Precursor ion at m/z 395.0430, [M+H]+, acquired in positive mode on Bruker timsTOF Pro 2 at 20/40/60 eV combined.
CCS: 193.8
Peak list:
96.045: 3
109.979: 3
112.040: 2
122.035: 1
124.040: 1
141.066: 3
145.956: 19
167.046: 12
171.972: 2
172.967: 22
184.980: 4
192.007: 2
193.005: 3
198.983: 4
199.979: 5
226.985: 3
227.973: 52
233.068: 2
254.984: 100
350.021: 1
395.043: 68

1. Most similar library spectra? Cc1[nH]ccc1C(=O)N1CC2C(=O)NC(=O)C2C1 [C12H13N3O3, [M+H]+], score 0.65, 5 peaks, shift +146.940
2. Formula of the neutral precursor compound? C15H12Cl2N6O3
3. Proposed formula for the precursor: C15H13Cl2N6O3+
4. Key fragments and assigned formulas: 167.046 C7H7N2O3+, 145.956 C5H2Cl2N+, 96.045 C5H6NO+
5. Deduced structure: O=C1NC(=O)C2CN(C(=O)Nc3cnn(-c4ncc(Cl)cc4Cl)c3)CC12
